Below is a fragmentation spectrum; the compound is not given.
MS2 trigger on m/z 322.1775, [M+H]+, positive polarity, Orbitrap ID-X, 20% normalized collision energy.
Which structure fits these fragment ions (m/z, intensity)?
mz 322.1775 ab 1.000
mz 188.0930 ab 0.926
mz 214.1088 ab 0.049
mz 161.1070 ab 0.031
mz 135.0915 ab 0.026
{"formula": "C17H19N7", "smiles": "c1ccc(CN2CCN(c3ccc(-n4cccn4)nn3)CC2)nc1"}
